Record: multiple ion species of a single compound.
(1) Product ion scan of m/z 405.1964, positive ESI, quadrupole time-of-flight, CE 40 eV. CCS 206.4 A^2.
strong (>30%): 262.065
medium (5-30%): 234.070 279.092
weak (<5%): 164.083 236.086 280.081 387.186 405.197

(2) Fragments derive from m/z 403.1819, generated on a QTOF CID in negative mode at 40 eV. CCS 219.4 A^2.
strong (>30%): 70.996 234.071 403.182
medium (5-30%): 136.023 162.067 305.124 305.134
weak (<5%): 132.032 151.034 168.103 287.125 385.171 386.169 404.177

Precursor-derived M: 404.1891 from 405.1964 as [M+H]+; 404.1892 from 403.1819 as [M-H]-.
FORMULA: C20H28N4O3S
FRAGMENTS: from the [M+H]+ precursor, 236.086 C11H14N3OS+; 234.070 C11H12N3OS+
SMILES: Cc1nc(-c2c(C)c(C)nn(C)c2=O)sc1C(=O)NCC(O)C1CCCCC1
